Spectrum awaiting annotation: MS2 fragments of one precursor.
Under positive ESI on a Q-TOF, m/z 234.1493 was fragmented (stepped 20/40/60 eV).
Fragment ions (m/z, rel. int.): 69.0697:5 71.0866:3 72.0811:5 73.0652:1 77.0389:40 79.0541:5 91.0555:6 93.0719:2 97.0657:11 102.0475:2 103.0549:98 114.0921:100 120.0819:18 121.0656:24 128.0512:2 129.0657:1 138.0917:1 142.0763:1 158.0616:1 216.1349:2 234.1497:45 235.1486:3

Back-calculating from [M+H-H2O]+, 234.1493 + 17.0033 yields a neutral mass of 251.1526 Da.
Tolerance 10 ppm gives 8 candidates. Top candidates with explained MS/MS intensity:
C14H21NO3 +1.8 ppm, 97%
C9H22ClN5O +5.2 ppm, 42%
C8H22N5O2P +5.9 ppm, 42%
C7H18FN7O2 +7.9 ppm, 86%
C14H21NO3 (+1.8 ppm, RDBE 5) gives the best fit to the product ions.
Given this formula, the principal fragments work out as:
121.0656 C8H9O+, loss of C6H11NO
120.0819 C8H10N+, loss of C6H10O2
114.0921 C6H12NO+, loss of C8H8O
103.0549 C8H7+, loss of C6H13NO2
77.0389 C6H5+, loss of C8H15NO2; phenyl
Substructures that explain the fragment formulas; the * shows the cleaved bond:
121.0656 *C(CO)c1ccccc1
120.0819 *CC(N*)c1ccccc1
114.0921 *NC(=O)CC(*)C(C)C
103.0549 *CC(*)c1ccccc1
Thus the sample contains 3-hydroxy-N-(2-hydroxy-1-phenylethyl)-4-methylpentanamide (C14H21NO3), drawn as CC(C)C(O)CC(=O)NC(CO)c1ccccc1.
